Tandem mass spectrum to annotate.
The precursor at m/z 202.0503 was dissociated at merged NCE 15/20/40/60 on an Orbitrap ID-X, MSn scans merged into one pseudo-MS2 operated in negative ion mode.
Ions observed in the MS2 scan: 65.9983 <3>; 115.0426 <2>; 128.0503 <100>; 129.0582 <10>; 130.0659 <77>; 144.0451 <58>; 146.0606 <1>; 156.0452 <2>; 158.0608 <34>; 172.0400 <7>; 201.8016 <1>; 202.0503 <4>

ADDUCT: [M-H]-
FORMULA: C11H9NO3
GROUPS: carboxylic acid; methoxy; benzene ring; pyridine
SMILES: COc1c(C(=O)O)cnc2ccccc12
